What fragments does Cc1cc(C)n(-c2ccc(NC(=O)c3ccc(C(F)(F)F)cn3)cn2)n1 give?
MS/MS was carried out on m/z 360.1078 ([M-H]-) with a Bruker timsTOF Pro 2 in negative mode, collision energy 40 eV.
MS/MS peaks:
360.107 0.34
332.111 0.06
213.078 0.89
185.083 0.05
172.053 0.09
169.040 0.02
146.023 1.00
126.016 0.98
106.009 0.19
95.061 0.15
86.004 0.03
76.019 0.02
